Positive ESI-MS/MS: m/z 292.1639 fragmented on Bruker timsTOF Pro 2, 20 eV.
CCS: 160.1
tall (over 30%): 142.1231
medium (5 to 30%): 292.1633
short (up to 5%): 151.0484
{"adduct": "[M+H]+", "formula": "C13H20F3N3O", "precursor_ion": "C13H21F3N3O+", "smiles": "CN(Cc1nccn1CC(F)(F)F)C1CCCCC1O", "name": "2-[methyl({[1-(2,2,2-trifluoroethyl)-1H-imidazol-2-yl]methyl})amino]cyclohexan-1-ol"}
